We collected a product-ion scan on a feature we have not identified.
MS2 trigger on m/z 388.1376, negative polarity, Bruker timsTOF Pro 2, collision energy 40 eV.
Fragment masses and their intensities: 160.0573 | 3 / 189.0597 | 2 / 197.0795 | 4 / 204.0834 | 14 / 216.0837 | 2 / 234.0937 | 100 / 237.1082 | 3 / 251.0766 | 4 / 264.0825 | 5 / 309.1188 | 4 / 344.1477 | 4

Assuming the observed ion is [M-H]-, M is 388.1376 + 1.0073 = 389.1449 Da.
Got 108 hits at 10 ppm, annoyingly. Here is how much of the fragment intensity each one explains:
C16H19N7O5 +0.3 ppm, 100%
C14H21F2N7O2S +0.8 ppm, 100%
C21H21F2NO4 +2.6 ppm, 100%
C13H20FN7O6 -2.7 ppm, 100%
C21H24FNO3S -3.1 ppm, 100%
Explained-intensity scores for C21H21F2NO4 and C16H19N7O5 are indistinguishable; the molecular formula is C21H21F2NO4 (+2.6 ppm, RDBE 11).
Here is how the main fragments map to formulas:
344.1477 C20H20F2NO2-, loss of carbon dioxide (CO2)
264.0825 C17H11FNO-, loss of C4H9FO3
251.0766 C13H11F2NO2-, loss of C8H9O2
234.0937 C13H13FNO2-, loss of C8H7FO2
204.0834 C12H11FNO-, loss of C9H9FO3
197.0795 C11H11F2O-, loss of C10H9NO3
Everything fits CN(Cc1ccc(C(=O)O)cc1)C(=O)C1(c2ccc(F)cc2F)CCOCC1, a C21H21F2NO4 molecule.
